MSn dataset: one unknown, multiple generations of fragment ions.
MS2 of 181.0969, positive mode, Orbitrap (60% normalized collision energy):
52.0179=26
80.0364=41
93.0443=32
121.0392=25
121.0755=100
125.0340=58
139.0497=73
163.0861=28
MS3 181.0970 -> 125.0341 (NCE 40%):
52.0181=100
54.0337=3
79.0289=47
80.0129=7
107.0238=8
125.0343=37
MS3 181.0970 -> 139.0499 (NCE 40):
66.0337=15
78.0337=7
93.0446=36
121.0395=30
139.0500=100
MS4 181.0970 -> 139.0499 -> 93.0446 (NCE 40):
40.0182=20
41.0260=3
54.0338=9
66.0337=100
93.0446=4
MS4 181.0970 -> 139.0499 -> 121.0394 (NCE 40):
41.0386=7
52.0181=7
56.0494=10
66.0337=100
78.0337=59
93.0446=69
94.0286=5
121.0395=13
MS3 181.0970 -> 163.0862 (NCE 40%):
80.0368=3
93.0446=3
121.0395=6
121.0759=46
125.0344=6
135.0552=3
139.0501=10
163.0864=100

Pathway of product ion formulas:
C9H13N2O2+ -(C4H8)-> C5H5N2O2+
C9H13N2O2+ -(C3H6)-> C6H7N2O2+ -(CH2O2)-> C5H5N2+
C9H13N2O2+ -(C3H6)-> C6H7N2O2+ -(H2O)-> C6H5N2O+
C9H13N2O2+ -(H2O)-> C9H11N2O+
1. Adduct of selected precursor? [M+H]+
2. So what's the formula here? C9H12N2O2
3. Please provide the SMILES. c1nc2n(c1C(=O)O)C(C)CCC2
